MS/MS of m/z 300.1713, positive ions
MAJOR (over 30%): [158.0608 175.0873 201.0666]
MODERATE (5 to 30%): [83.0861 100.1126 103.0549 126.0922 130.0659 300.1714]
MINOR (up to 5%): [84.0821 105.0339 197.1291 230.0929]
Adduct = [M+H]+
Neutral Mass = 299.1634
Candidate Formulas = C12H24F3N3S (-0.9 ppm), C17H21N3O2 (+2.2 ppm), C15H26NO3P (-3.4 ppm), C11H23F2N3O4 (-5.5 ppm), C9H26ClN7S (-6.2 ppm); 22 CHNOPSFCl formulas within 10 ppm
Formula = C17H21N3O2
Precursor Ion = C17H22N3O2+
Smiles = CC(C)C1CCN1C(=O)NCc1coc(-c2ccccc2)n1
Instrument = Bruker timsTOF Pro 2
Collision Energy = 20 eV
Ccs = 172.7
